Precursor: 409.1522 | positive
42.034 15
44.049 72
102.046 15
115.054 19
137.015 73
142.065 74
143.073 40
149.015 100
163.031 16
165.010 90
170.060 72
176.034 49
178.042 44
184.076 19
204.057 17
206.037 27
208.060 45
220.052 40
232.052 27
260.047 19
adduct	[M+H]+
neutral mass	408.1452
formula	C20H25ClN2O5
fragments	170.060 C11H8NO+; 142.065 C10H8N+; 44.049 C2H6N+
class	Pyridines and derivatives / Hydropyridines
smiles	CCOC(=O)C1=C(COCCN)NC(C)=C(C(=O)OC)C1c1ccccc1Cl
name	Levamlodipine
instrument	Orbitrap ID-X
collision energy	NCE 60
